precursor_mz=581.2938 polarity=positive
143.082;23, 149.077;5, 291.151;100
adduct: [2M+H]+
formula: C16H19FN2O2
fragments: 143.082 C6H11N2O2+
rdbe: 8
groups: amide, lactam, benzene ring, aryl fluoride
smiles: O=C1CCCC(C(=O)NC2CCCc3cc(F)ccc32)N1
instrument: Bruker timsTOF Pro 2
collision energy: 20 eV
ccs: 237.5
